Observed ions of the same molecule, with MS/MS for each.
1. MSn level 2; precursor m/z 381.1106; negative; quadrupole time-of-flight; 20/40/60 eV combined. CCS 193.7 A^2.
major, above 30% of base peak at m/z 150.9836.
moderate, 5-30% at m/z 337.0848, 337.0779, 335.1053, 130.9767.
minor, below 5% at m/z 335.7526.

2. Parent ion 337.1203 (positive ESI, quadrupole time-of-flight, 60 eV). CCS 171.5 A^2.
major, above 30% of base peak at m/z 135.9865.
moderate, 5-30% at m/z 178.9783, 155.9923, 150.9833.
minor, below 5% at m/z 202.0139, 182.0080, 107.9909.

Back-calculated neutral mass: 336.1124 from 381.1106 as [M+HCOO]-, 336.1130 from 337.1203 as [M+H]+.
- Formula: C14H19F3N2O2S
- Which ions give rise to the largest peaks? from the [M+H]+ precursor, 178.9783 C6H2F3OS+, 150.9833 C5H2F3S+
- Compound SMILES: CCC1CN(CCNC(=O)c2cscc2C(F)(F)F)CCO1
